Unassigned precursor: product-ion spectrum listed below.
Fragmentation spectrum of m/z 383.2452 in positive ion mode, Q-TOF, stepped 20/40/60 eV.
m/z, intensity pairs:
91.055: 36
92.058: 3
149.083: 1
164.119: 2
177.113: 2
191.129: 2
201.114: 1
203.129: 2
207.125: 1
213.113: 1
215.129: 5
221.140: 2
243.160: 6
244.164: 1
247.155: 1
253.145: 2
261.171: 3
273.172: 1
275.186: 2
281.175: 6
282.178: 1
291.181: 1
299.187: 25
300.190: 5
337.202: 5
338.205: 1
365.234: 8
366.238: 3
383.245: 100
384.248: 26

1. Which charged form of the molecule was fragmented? [M+H]+
2. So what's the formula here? C22H30N4O2
3. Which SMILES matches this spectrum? OCC1CCCCN1c1cc(N(Cc2ccccc2)CC2(CO)CC2)ncn1
